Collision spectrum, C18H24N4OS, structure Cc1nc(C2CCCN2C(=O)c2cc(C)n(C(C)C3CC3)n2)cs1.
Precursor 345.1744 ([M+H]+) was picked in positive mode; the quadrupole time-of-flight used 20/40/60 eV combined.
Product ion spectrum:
345.175,"999" = C18H25N4OS+
277.112,"997" = C13H17N4OS+
152.053,"556" = C8H10NS+
109.040,"354" = C5H5N2O+
111.027,"132" = C6H7S+
177.103,"125" = C10H13N2O+
169.080,"59" = C8H13N2S+
77.040,"51"
Ion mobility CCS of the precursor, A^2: 185.5
